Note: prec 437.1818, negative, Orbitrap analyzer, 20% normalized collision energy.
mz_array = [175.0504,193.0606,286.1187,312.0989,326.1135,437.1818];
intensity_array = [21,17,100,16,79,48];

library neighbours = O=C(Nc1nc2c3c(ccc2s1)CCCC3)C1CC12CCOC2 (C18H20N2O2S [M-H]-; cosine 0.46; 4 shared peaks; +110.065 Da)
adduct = [M-H]-
candidate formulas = C18H35ClN4O2S2 (+0.2 ppm), C23H26N4O5 (-2.8 ppm), C21H33F3O2S2 (+3.8 ppm), C18H29F3N4O3S (-5.0 ppm); 90 CHNOPSFCl formulas within 5 ppm
formula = C23H26N4O5
fragments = 326.1135 C17H16N3O4-, 312.0989 C16H14N3O4-, 286.1187 C15H16N3O3-
groups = amide, benzene ring, furan, pyrimidine
smiles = O=C(CCn1c(=O)c2ccccc2n(CC(=O)NC2CCCC2)c1=O)NCc1ccco1
